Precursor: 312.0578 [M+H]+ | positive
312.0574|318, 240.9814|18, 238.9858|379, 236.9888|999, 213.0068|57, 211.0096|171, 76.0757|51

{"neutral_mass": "311.0495", "formula": "C13H14ClN3O2S", "smiles": "CC(CO)NC(=O)Nc1cccnc1-c1ccc(Cl)s1", "name": "1-[2-(5-chlorothiophen-2-yl)pyridin-3-yl]-3-[(2S)-1-hydroxypropan-2-yl]urea", "instrument": "Bruker timsTOF Pro 2", "collision_energy": "20 eV", "ccs": "169.2"}
